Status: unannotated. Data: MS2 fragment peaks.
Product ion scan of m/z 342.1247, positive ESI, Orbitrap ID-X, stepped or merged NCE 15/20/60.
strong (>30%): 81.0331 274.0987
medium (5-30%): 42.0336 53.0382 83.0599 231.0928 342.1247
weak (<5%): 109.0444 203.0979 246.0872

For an [M+H]+ ion, the uncharged species has mass 342.1247 - 1.0073 = 341.1174 Da.
Taking C18H16FN3O3 from the 33 candidates at 5 ppm (-0.4 ppm error, RDBE 12).
Breaking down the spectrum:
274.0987 C14H13FN3O2+, loss of C4H4O
231.0928 C13H12FN2O+, loss of C5H5NO2
83.0599 C4H7N2+, loss of C14H10FNO3
81.0331 C5H5O+, loss of C13H12FN3O2
42.0336 C2H4N+, loss of C16H13FN2O3
For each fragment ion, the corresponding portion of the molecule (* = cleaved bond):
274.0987 *CN1CC2=C(C1=O)C(c1ccc(F)cc1)NC(=O)N2C
81.0331 *Cc1ccco1
Pretty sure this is CN1C(=O)NC(c2ccc(F)cc2)C2=C1CN(Cc1ccco1)C2=O - formula checks out as C18H16FN3O3.
